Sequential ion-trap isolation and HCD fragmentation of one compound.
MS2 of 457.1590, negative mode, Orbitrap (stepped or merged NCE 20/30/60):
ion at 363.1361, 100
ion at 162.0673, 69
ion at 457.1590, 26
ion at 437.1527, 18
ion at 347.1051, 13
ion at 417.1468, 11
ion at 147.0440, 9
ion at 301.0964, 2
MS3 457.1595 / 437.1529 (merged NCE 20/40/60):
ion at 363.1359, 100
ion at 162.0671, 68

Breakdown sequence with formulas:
C22H20F3N6O2-, minus FH gives C22H19F2N6O2-
Question: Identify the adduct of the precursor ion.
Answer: [M-H]-
Question: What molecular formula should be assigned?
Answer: C22H21F3N6O2
Question: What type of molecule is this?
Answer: Benzene and substituted derivatives / Anilides
Question: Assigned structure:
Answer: C=CC(=O)Nc1cc(C)ccc1Nc1nc(Nc2cc(OC)ncc2C)ncc1C(F)(F)F
